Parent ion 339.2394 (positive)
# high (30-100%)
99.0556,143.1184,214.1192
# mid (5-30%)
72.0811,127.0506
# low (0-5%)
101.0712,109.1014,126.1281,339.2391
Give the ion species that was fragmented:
[M+H]+
Formulas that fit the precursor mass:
C17H30N4O3 (+1.0 ppm), C14H31FN4O4 (-2.4 ppm), C13H26N10O (+8.9 ppm); 18 CHNOPSFCl formulas within 10 ppm
Deduce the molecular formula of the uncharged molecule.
C17H30N4O3
Structure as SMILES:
CC(C)NC(=O)CN(C)CC(=O)NC(=O)NCCC1=CCCCC1
MS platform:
Bruker timsTOF Pro 2
Collision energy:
stepped 20/40/60 eV
CCS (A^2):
192.7
